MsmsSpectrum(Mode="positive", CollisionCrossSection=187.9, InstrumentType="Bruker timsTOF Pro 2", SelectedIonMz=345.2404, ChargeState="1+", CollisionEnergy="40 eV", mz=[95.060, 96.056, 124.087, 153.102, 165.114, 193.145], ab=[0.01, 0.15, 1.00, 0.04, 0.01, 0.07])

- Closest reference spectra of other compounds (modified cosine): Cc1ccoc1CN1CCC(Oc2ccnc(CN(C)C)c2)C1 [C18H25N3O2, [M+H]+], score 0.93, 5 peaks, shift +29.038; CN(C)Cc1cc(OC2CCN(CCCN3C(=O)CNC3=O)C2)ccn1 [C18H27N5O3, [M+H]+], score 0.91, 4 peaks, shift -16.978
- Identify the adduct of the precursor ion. [M+H]+
- Candidate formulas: C18H28N6O (+1.9 ppm), C17H32F4O2 (-2.1 ppm), C18H36N2S2 (+3.3 ppm); 18 CHNOPSFCl formulas within 10 ppm
- Give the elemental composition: C18H28N6O
- SMILES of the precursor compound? CCn1nc(C)c(CN2CCC(Oc3ccnc(CN(C)C)c3)C2)n1
